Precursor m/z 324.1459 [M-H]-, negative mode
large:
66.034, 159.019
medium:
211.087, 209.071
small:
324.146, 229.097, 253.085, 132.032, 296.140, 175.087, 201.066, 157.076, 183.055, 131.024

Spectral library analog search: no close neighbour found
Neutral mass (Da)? 325.1539
Formulas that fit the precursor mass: C13H24FNO7 (-1.5 ppm), C9H20F5N5O2 (-1.7 ppm), C17H19N5O2 (-2.1 ppm), C14H25F2NO3S (+2.6 ppm), C14H28FNO2S2 (-4.2 ppm); 15 CHNOPSFCl formulas within 5 ppm
Which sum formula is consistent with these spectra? C17H19N5O2
Index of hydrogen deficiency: 11
Functional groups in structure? amide, benzene ring
Can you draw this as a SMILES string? c12cc(NC(=O)CCn3cccc3)ccc1nnn(C(C)C)c2=O
MS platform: Orbitrap ID-X
CE: NCE 45
